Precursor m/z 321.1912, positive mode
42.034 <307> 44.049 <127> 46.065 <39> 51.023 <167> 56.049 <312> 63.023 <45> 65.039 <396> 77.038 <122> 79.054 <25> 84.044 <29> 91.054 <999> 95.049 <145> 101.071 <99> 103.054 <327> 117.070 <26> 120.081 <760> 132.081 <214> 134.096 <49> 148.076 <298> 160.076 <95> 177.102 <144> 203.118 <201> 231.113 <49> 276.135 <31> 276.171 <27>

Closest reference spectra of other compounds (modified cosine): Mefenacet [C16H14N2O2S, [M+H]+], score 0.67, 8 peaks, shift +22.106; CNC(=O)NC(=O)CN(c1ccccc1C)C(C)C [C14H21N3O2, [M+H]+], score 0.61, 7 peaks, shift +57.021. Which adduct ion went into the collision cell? [M+H]+. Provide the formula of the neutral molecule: C16H24N4O3. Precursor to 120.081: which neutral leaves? C8H15N3O3. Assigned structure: CC(NC(=O)CNC(C)(C(N)=O)c1ccccc1)C(=O)N(C)C. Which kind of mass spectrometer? Orbitrap ID-X, MSn scans merged into one pseudo-MS2. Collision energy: merged NCE 15/20/30/40/60.
